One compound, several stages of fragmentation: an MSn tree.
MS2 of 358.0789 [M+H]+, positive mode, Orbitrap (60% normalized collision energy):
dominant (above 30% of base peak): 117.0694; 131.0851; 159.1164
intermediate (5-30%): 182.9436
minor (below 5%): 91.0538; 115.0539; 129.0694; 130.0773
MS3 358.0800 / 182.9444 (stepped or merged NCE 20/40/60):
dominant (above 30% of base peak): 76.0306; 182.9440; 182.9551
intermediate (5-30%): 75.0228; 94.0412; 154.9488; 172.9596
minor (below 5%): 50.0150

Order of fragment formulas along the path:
C19H21BrNO+, minus C12H17N gives C7H4BrO+
Q: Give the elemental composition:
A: C19H20BrNO
Q: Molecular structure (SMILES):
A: CC(NC(=O)c1ccc(Br)cc1)c1ccc2c(c1)CCCC2
